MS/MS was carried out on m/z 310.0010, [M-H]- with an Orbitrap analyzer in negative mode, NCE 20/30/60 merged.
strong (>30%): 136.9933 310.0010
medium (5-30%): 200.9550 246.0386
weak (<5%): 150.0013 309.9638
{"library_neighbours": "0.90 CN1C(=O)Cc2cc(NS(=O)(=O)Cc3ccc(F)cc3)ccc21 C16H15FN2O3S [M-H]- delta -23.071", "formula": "C13H10FNO3S2", "fragments": "246.0386 C13H9FNOS-, 200.9550 C6H3NO3S2-, 136.9933 C6H3NOS-", "rdbe": "9", "smiles": "O=C1CS(=O)(=O)N(Cc2cccc(F)c2)c2ccsc21"}
